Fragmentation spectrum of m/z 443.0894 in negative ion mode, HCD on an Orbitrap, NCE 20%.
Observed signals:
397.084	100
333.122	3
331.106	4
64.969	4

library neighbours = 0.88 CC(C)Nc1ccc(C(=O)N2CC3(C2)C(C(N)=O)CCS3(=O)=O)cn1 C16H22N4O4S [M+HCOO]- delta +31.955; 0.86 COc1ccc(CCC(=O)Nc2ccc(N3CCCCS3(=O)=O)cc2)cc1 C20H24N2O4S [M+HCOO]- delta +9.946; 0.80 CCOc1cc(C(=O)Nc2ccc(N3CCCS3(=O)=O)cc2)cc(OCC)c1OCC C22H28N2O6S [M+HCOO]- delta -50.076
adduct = [M+HCOO]-
candidate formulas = C18H17F3N2O3S (0.0 ppm), C13H15FN8O4S (-2.3 ppm), C23H14F4O2 (-4.5 ppm); 109 CHNOPSFCl formulas within 5 ppm
formula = C18H17F3N2O3S
precursor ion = C19H18F3N2O5S-
smiles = O=C(Nc1ccc(N2CCCCS2(=O)=O)cc1)c1ccccc1C(F)(F)F
